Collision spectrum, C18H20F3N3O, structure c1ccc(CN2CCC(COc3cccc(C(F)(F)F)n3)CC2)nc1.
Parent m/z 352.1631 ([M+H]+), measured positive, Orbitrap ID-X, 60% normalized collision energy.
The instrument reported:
**large** 189.1386 [C12H17N2+], 110.0597 [C6H8NO+], 110.0962 [C7H12N+], 135.0439
**medium** 82.0648 [C5H8N+], 121.0757 [C7H9N2+], 96.0805 [C6H10N+], 93.0570 [C6H7N+], 97.0883 [C6H11N+], 94.0648 [C6H8N+], 92.0490 [C6H6N+], 273.1219
